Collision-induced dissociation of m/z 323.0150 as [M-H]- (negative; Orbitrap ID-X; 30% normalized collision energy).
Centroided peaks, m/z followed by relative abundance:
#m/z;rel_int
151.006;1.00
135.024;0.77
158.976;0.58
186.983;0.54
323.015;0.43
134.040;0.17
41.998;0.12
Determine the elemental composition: C15H11Cl2FN2O. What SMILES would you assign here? c1(F)ccc(CC(=O)NN=Cc2ccc(Cl)cc2Cl)cc1.
